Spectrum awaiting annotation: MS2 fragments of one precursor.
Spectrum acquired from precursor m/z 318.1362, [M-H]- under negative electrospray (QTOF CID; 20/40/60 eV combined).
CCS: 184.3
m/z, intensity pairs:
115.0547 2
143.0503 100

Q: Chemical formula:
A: C18H17N5O
Q: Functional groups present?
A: benzene ring; pyrimidine
Q: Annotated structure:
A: n1cnn2c(NCCOc3cccc4ccccc34)cc(C)nc12
